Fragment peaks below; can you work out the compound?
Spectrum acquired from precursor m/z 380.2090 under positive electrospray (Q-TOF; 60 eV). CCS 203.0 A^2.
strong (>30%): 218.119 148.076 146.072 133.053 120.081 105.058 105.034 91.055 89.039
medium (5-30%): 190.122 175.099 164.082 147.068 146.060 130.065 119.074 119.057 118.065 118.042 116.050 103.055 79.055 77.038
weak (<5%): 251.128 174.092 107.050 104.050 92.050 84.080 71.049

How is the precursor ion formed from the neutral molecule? [M+H]+. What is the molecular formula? C21H25N5O2. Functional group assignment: amide; benzene ring; pyrimidine. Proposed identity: N-{5,6-dimethyl-7H-pyrrolo[2,3-d]pyrimidin-4-yl}-4-[(N,2-dimethylpropanamido)methyl]benzamide. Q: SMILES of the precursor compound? Cc1[nH]c2ncnc(NC(=O)c3ccc(CN(C)C(=O)C(C)C)cc3)c2c1C.
